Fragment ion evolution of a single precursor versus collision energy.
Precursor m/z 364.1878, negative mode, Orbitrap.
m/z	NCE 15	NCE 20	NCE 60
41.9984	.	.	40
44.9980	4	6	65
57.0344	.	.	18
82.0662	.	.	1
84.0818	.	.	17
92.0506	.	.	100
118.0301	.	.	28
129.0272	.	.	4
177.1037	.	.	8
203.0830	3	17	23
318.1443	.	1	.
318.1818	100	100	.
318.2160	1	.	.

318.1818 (C17H24N3O3-) rules the low-energy spectrum, and 92.0506 (C6H6N-) rules the high-energy one.
Which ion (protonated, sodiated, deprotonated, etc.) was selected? [M+HCOO]-
Formula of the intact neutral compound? C17H25N3O3
Tentative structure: CCCNC(=O)c1cccc(NC(=O)N2CCOCC(C)C2)c1
